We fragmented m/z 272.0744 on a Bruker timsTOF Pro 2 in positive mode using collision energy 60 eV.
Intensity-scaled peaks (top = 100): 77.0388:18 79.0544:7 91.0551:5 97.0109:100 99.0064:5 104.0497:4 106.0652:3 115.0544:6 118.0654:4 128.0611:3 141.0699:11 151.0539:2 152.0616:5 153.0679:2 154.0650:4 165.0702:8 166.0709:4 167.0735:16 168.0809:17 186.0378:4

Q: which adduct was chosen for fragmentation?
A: [M+H-CH3OH]+
Q: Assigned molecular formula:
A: C16H17NO3S
Q: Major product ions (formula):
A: 118.0654 C8H8N+; 106.0652 C7H8N+; 104.0497 C7H6N+; 97.0109 C5H5S+; 91.0551 C7H7+; 77.0388 C6H5+
Q: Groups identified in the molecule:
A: ester, amide, methoxy, benzene ring, thiophene
Q: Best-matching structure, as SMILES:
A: COC(=O)c1ccc(C)c(NC(=O)CCc2cccs2)c1
